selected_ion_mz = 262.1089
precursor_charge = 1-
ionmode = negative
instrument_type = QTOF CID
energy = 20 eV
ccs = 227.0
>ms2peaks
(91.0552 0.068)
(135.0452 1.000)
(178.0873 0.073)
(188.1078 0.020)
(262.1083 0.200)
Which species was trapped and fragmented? [M-H]-. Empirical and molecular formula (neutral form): C14H17NO4. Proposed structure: Cc1cccc(C(=O)N2CCOC(CC(=O)O)C2)c1.
